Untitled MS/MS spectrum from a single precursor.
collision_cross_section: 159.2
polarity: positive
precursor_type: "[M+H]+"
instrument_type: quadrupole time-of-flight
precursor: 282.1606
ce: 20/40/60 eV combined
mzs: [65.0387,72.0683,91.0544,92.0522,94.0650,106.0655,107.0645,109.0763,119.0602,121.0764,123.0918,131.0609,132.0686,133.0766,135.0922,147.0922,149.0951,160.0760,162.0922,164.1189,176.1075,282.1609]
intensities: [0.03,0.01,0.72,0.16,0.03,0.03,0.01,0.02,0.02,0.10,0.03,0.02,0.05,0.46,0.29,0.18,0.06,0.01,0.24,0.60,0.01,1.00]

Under [M+H]+, neutral M equals 282.1606 - 1.0073 = 281.1533 Da.
Got 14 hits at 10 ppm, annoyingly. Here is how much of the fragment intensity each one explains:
C17H19N3O +1.8 ppm, 94%
C14H20FN3O2 -2.2 ppm, 94%
C7H17F2N9O +3.2 ppm, 59%
C10H16FN9 +7.3 ppm, 86%
Fragment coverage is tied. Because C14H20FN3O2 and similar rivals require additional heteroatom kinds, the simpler C17H19N3O is chosen (+1.8 ppm; RDBE 10).
Here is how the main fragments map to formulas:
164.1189 C9H14N3+, loss of C8H6O
162.0922 C10H12NO+, loss of C7H8N2
147.0922 C9H11N2+, loss of C8H9NO
135.0922 C8H11N2+, loss of C9H9NO
133.0766 C8H9N2+, loss of C9H11NO
121.0764 C7H9N2+, loss of C10H11NO
91.0544 C7H7+, loss of C10H13N3O; benzyl/tropylium
Substructures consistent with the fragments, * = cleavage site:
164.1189 *N1CCN(C)c2ncccc2C1
147.0922 *CCN(C)c1ncccc1C*
91.0544 *Cc1ccccc1
Note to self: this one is c1cccc(CC(=O)N2CCN(C)c3ncccc3C2)c1, C17H19N3O.
